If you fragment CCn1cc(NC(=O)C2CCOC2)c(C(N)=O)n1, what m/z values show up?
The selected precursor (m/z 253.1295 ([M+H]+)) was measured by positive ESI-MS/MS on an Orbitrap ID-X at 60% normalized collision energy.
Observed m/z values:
41.0385 [483] C3H5+; 43.0541 [376] C3H7+; 58.0649 [397] C3H8N+; 69.0332 [451] C4H5O+; 71.0488 [369] C4H7O+; 94.0396 [268] C4H4N3+; 97.0281 [232] C5H5O2+; 106.0396 [305] C5H4N3+; 110.0345 [376] C4H4N3O+; 134.0709 [726] C7H8N3+; 138.0659 [382] C6H8N3O+; 146.0710 [275] C8H8N3+; 156.0764 [999]; 162.0659 [272] C8H8N3O+; 162.1023 [258] C9H12N3+; 182.0560 [227]
